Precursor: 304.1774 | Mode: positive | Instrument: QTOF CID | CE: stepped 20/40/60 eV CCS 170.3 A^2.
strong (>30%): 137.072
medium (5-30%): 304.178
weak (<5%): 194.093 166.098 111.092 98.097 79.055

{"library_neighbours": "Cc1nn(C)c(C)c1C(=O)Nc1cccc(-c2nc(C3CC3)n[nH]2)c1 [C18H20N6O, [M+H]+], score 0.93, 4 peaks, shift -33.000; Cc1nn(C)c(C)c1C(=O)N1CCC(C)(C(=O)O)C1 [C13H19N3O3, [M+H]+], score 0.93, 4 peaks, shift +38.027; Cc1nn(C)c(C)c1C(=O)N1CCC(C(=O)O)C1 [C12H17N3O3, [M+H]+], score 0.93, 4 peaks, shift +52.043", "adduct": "[M+H]+", "candidate_formulas": "C10H24F3N5S (-1.1 ppm), C15H21N5O2 (+2.0 ppm), C12H25ClF3N3 (+4.0 ppm), C9H23F2N5O4 (-5.6 ppm), C10H19F2N9 (-10.0 ppm); 14 CHNOPSFCl formulas within 10 ppm", "formula": "C15H21N5O2", "precursor_ion": "C15H22N5O2+", "smiles": "Cc1nn(C)c(C)c1C(=O)N1CCCCCC1c1ncon1"}
